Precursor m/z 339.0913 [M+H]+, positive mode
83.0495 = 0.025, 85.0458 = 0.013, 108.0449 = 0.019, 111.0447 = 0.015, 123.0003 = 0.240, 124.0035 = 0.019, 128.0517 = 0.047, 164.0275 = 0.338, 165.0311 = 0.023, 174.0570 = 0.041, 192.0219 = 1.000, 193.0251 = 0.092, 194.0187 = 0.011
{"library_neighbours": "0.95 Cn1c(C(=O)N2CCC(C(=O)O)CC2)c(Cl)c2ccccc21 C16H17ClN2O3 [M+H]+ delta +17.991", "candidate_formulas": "C25H10N2 (-1.1 ppm), C16H16ClFN2O3 (+2.0 ppm), C15H21Cl2FO3 (-3.4 ppm); 105 CHNOPSFCl formulas within 10 ppm", "formula": "C16H16ClFN2O3", "fragments": "174.0570 C7H9FNO3+, 128.0517 C6H7FNO+", "rdbe": "9", "smiles": "Cn1c(C(=O)N2CCC(C(F)C(=O)O)C2)c(Cl)c2ccccc21", "instrument": "Bruker timsTOF Pro 2", "collision_energy": "40 eV", "ccs": "173.0"}
